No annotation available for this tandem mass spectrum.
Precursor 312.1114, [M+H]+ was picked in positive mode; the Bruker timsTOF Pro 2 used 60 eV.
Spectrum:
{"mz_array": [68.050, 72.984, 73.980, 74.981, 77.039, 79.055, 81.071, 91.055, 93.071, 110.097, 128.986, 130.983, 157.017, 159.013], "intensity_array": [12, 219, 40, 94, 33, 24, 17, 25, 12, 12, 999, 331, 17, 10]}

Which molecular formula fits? C14H18ClN3O3. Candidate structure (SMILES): CCn1ncc(Cl)c1C(=O)N1CC(C(=O)O)C(C2CC2)C1.
